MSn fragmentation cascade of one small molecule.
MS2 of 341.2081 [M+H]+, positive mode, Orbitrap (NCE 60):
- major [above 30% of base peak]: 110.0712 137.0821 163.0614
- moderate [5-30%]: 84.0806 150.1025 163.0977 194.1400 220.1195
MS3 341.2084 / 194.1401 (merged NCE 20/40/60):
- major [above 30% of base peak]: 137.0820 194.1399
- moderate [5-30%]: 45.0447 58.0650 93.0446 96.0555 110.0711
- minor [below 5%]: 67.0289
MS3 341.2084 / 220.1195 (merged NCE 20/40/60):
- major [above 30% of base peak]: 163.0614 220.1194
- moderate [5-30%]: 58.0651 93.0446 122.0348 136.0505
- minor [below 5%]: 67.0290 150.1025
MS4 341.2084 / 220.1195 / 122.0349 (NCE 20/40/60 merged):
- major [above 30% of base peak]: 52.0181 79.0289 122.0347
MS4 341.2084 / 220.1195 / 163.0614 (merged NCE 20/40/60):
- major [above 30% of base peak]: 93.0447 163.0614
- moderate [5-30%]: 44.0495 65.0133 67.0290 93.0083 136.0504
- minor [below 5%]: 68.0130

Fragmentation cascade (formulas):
C18H25N6O+, minus C9H9NO gives C9H16N5+
C18H25N6O+, minus C8H11N gives C10H14N5O+, minus C5H10N2 gives C5H4N3O+
C18H25N6O+, minus C8H11N gives C10H14N5O+, minus C3H7N gives C7H7N4O+
formula: C18H24N6O
smiles: CCc1ccccc1NC(=O)Nc1cc(N2CCN(C)CC2)ncn1
